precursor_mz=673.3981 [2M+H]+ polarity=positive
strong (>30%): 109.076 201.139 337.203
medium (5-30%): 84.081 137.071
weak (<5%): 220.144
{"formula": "C20H24N4O", "precursor_ion": "C40H49N8O2+", "fragments": "337.203 C20H25N4O+, 201.139 C13H17N2+, 109.076 C6H9N2+", "smiles": "Cc1n[nH]c(C)c1CC(=O)N1CCC(c2c[nH]c3ccccc23)CC1", "instrument": "Bruker timsTOF Pro 2", "collision_energy": "60 eV", "ccs": "271.0"}
